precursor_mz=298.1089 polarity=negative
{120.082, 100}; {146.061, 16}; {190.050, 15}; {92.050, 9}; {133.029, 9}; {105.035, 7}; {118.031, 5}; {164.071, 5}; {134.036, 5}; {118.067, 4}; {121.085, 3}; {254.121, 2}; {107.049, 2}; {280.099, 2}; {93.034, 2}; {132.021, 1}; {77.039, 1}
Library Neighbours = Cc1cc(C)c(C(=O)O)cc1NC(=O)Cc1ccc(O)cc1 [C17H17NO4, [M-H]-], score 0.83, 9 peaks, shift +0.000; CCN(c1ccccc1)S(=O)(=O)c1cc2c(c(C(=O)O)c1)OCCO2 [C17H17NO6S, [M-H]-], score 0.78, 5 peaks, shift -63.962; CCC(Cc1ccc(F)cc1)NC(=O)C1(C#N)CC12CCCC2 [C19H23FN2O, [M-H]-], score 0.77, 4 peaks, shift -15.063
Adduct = [M-H]-
Formula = C17H17NO4
Fragments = 190.050 C10H8NO3-; 146.061 C9H8NO-; 133.029 C8H5O2-; 120.082 C8H10N-; 92.050 C6H6N-
Groups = carboxylic acid; amide; phenol; benzene ring
Smiles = O=C(O)CCc1ccc(NC(=O)Cc2ccc(O)cc2)cc1
Instrument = Bruker timsTOF Pro 2
Collision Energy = 40 eV
Ccs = 163.0
